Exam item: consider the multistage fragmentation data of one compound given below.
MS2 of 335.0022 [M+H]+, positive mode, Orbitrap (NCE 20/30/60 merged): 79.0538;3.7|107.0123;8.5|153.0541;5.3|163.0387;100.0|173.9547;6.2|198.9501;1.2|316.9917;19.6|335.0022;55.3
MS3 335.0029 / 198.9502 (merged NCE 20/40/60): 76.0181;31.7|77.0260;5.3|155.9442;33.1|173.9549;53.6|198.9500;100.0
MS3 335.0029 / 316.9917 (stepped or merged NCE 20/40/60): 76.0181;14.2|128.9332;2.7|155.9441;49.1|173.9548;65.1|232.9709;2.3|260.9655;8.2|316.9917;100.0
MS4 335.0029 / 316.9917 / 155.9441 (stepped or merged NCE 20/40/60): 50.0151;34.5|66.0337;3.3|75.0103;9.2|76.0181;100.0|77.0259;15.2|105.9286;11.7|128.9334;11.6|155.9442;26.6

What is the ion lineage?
C14H12BrN2O3+, minus C8H8O2 gives C6H4BrN2O+
C14H12BrN2O3+, minus H2O gives C14H10BrN2O2+, minus C9H7NO2 gives C5H3BrN+
{"formula": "C14H11BrN2O3", "smiles": "O=C(Nc1ccc(Br)cn1)c1ccc2c(c1)OCCO2"}
